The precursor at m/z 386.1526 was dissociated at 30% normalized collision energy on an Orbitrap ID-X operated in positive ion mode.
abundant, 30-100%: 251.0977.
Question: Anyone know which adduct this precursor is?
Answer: [M+H]+
Question: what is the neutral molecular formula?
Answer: C21H16FN7
Question: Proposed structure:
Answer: CC(Nc1ncnc2nc[nH]c12)c1cc2ccc(F)cc2nc1-c1ccccn1
